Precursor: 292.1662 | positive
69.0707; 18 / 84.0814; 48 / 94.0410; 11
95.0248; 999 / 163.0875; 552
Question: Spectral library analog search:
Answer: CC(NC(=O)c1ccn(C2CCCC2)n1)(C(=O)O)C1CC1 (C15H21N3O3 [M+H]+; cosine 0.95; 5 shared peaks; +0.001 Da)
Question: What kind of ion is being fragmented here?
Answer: [M+H]+
Question: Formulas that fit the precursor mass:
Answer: C15H21N3O3 (+2.2 ppm), C10H22ClN7O (+5.1 ppm), C8H18FN9O2 (+7.5 ppm), C15H24ClF2N (+8.2 ppm); 14 CHNOPSFCl formulas within 10 ppm
Question: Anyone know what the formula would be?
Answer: C15H21N3O3
Question: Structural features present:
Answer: carboxylic acid, amide, pyrazole
Question: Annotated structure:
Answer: O=C(NC1(C(=O)O)CCCC1)c1ccn(C2CCCC2)n1
Question: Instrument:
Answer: Bruker timsTOF Pro 2
Question: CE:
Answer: 40 eV
Question: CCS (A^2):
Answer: 170.1
